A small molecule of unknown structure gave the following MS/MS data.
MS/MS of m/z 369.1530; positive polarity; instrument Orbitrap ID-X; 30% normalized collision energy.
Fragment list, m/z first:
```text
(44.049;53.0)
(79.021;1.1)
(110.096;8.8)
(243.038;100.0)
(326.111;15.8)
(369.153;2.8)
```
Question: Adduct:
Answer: [M+H]+
Question: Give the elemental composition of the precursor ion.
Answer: C17H20F3N4O2+
Question: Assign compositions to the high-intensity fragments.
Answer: 326.111 C15H15F3N3O2+; 243.038 C10H6F3N2O2+; 110.096 C7H12N+; 44.049 C2H6N+
Question: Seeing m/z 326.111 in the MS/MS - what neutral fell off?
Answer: C2H5N
Question: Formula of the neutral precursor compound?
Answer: C17H19F3N4O2
Question: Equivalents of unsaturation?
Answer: 9
Question: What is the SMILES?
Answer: CN1CC=C(CNC(=O)c2ccc3c(c2)[nH]c(=O)n3CC(F)(F)F)CC1
